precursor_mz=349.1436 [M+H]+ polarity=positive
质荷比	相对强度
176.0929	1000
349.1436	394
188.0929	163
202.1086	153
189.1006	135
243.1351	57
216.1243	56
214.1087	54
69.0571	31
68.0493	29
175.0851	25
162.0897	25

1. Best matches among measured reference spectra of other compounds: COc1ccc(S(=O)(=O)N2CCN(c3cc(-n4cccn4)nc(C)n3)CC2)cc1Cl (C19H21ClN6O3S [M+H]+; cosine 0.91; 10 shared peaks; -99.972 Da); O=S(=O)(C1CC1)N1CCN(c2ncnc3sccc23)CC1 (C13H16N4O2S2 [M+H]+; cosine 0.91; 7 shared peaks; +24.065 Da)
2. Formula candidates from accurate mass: C15H20N6O2S (-1.5 ppm), C9H23Cl2FN8O (+2.1 ppm), C12H21FN6O3S (-4.8 ppm); 41 CHNOPSFCl formulas within 5 ppm
3. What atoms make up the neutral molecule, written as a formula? C15H20N6O2S
4. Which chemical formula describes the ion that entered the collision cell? C15H21N6O2S+
5. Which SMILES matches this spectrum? Cc1cnn(-c2cc(N3CCN(S(=O)(=O)C4CC4)CC3)ncn2)c1
6. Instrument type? Orbitrap ID-X
7. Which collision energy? NCE 45
